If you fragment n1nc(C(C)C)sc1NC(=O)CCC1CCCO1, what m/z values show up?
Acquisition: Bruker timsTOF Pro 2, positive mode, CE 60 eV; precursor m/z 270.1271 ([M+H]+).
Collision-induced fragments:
# MAJOR [> 30 %]
144.060 / 129.036 / 75.002 / 128.028 / 79.055 / 85.029 / 81.070 / 102.013
# MODERATE [5–30 %]
127.034 / 102.038 / 77.039 / 81.034 / 84.986 / 109.065 / 127.076 / 154.008
CCS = 160.9
